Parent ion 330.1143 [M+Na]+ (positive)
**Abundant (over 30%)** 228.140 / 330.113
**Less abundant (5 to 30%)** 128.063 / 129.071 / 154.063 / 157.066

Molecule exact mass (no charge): 307.1242
Formulas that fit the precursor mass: C16H21NO3S (+2.8 ppm), C14H23F2NS2 (+3.5 ppm), C10H22N5O2PS (+6.2 ppm), C9H15F6N5 (+6.2 ppm), C13H19F2NO5 (+6.3 ppm); 30 CHNOPSFCl formulas within 10 ppm
Top-ranked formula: C16H21NO3S
What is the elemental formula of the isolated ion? C16H21NNaO3S+
Interpret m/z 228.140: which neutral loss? CH3NaO2S
What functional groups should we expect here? amide, sulfone, benzene ring
Connectivity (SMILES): CC(CS(C)(=O)=O)N(C)C(=O)c1ccc2c(c1)CCC=C2
Which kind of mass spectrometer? Bruker timsTOF Pro 2
Energy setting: stepped 20/40/60 eV
CCS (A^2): 233.2
